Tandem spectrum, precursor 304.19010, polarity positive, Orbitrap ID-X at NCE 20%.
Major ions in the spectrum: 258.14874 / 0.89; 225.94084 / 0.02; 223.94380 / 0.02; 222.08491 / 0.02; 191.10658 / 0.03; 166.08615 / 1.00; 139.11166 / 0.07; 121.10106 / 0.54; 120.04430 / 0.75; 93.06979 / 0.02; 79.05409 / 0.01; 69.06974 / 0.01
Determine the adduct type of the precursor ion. [M+H]+
Best-fit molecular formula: C18H25NO3
Annotated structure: CCOC(=O)c1ccccc1NC(=O)CCC1CCCCC1
